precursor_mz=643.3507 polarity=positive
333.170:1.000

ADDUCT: [2M+Na]+
NEUTRAL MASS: 310.1805
FORMULA: C15H23FN4O2
PRECURSOR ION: C30H46F2N8NaO4+
RDBE: 6
INSTRUMENT: Bruker timsTOF Pro 2
COLLISION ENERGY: stepped 20/40/60 eV
CCS: 252.6
